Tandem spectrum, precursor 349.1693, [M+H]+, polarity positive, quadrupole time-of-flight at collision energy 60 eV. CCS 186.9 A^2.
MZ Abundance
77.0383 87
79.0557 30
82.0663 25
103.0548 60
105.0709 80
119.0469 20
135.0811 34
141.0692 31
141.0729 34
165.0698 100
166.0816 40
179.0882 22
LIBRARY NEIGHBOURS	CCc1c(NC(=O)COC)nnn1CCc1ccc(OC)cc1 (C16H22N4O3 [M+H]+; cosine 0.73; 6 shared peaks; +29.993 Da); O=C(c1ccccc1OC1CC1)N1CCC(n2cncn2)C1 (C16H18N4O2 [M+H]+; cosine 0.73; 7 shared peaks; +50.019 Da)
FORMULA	C17H24N4O2S
FRAGMENTS	135.0811 C9H11O+; 105.0709 C8H9+; 103.0548 C8H7+; 82.0663 C5H8N+; 79.0557 C6H7+; 77.0383 C6H5+
DIAGNOSTIC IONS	77.0383 = phenyl
RDBE	8
SMILES	COCc1nsc(N2CCN(C(C)c3cccc(OC)c3)CC2)n1
